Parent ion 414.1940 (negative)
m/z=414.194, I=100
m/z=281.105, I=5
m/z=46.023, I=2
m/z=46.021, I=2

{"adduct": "[M-H]-", "candidate_formulas": "C17H30F4N3O2P (+0.2 ppm), C24H25N5O2 (+1.1 ppm), C23H30ClN3O2 (-3.3 ppm); 44 CHNOPSFCl formulas within 5 ppm", "formula": "C24H25N5O2", "precursor_ion": "C24H24N5O2-", "fragments": "281.105 C15H13N4O2-", "groups": "amide, benzene ring, pyridine, piperidine, pyrazole", "smiles": "CC1Cc2ccccc2N1C(=O)C1CCN(C(=O)c2cc(-c3ccncc3)n[nH]2)CC1", "name": "2-METHYL-1-{1-[5-(PYRIDIN-4-YL)-1H-PYRAZOLE-3-CARBONYL]PIPERIDINE-4-CARBONYL}-2,3-DIHYDRO-1H-INDOLE", "instrument": "Orbitrap ID-X", "collision_energy": "NCE 20"}
